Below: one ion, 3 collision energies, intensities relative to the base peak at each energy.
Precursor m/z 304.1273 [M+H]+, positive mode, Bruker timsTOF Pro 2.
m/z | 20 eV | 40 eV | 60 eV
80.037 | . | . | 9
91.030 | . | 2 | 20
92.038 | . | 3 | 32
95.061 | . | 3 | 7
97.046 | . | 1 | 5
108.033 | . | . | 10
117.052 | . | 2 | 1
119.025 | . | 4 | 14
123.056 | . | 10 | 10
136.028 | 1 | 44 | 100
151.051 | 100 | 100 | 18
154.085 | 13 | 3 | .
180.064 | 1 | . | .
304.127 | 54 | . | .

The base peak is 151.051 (C7H7N2O2+) when the collision energy is low and 136.028 (C6H4N2O2+) when it is high.
Q: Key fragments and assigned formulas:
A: 154.085 C6H11F3N+, 151.051 C7H7N2O2+, 136.028 C6H4N2O2+
Q: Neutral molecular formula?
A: C13H16F3N3O2
Q: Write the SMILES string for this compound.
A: C1CCN(C(=O)Nc2cccnc2OC)CC1C(F)(F)F
Q: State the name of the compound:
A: N-(2-methoxypyridin-3-yl)-3-(trifluoromethyl)piperidine-1-carboxamide
